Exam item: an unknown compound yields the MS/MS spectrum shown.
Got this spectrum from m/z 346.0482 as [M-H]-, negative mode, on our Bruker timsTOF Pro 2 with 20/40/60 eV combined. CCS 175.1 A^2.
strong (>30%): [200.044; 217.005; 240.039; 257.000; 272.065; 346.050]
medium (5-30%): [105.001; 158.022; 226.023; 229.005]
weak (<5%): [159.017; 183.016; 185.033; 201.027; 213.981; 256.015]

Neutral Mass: 347.0551
Fragments: 257.000 C10H4F3N2OS-, 229.005 C9H4F3N2S-, 217.005 C8H4F3N2S-, 185.033 C8H4F3N2-, 158.022 C7H3F3N-
Formula: C13H12F3N3O3S
Rdbe: 8
Groups: amide, nitrile, carbamate, thioether, pyridine, trifluoromethyl
Smiles: CCOC(=O)NC(=O)CSc1nc(C)cc(C(F)(F)F)c1C#N
